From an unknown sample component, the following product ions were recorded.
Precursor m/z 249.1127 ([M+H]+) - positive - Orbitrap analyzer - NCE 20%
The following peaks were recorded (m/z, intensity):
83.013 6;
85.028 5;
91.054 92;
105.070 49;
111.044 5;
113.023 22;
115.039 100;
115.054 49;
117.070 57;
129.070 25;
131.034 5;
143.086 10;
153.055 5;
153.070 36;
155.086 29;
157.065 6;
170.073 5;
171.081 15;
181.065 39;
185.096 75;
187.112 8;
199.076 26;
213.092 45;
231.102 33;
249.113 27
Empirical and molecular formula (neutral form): C14H16O4. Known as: (+)-Dihydrokawain-5-ol. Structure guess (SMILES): COC1=CC(=O)OC(CCc2ccccc2)C1O.
